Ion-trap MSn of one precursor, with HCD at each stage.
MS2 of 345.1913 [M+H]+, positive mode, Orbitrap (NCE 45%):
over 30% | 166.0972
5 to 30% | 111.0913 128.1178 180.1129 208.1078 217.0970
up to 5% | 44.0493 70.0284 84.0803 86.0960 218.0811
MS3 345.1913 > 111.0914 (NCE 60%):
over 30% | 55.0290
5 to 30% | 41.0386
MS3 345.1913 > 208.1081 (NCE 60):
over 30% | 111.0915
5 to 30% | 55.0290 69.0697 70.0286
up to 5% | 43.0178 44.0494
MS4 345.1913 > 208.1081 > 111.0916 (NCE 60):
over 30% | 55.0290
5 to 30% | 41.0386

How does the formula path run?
C18H25N4O3+ -(C12H14N2O3)-> C6H11N2+
C18H25N4O3+ -(C8H11NO)-> C10H14N3O2+ -(C4H3NO2)-> C6H11N2+
Provide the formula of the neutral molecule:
C18H24N4O3
Structure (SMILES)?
C1(=O)CC(C(=O)Nc2ccc(OCC)cc2)N=C(N2CCCCC2)N1
